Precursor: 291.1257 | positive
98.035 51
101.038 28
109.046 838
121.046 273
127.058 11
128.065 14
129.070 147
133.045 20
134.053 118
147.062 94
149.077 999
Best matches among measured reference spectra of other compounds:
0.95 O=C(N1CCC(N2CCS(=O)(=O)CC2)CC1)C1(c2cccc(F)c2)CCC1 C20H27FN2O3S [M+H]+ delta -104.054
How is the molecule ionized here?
[M+H]+
Based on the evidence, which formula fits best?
C14H15FN4O2
Write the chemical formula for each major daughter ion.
149.077 C10H10F+, 121.046 C8H6F+, 109.046 C7H6F+
Structure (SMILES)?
O=C(NCc1n[nH]c(=O)[nH]1)C1(c2cccc(F)c2)CCC1
Which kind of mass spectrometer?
Bruker timsTOF Pro 2
CE:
40 eV
Collision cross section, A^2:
170.7
